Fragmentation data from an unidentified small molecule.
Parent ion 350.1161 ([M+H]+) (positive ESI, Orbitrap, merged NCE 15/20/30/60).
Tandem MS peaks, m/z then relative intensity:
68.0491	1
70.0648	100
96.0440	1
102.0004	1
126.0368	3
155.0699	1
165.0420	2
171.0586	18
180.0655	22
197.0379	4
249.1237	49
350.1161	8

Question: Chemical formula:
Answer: C16H19N3O4S
Question: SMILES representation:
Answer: COc1cc(NC(=O)N2CCC(Oc3nccs3)C2)cc(OC)c1
